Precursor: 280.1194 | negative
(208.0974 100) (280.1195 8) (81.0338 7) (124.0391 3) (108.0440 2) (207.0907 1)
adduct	[M-H]-
formula	C14H19NO5
fragments	208.0974 C11H14NO3-, 124.0391 C6H6NO2-, 81.0338 C5H5O-
smiles	c1(C)occc1C(=O)N(CCC(=O)O)CC1CCCO1
name	3-[1-(2-methylfuran-3-yl)-N-[(oxolan-2-yl)methyl]formamido]propanoic acid
instrument	Bruker timsTOF Pro 2
collision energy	20/40/60 eV combined
ccs	187.4
